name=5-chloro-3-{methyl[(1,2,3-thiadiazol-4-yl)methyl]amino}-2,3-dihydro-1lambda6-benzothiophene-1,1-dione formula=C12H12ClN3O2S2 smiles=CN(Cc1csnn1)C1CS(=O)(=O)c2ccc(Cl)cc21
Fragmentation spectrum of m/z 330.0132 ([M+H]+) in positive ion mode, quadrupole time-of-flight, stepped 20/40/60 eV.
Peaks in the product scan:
strong (>30%): 102.0467 130.0438 137.0157 200.9777 232.0195 330.0128
medium (5-30%): 70.9952 87.0014 101.0393 102.0380 109.0115 144.9882 152.0026 152.0270
weak (<5%): 100.0224 110.0192 154.9719
Ion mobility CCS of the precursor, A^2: 168.0
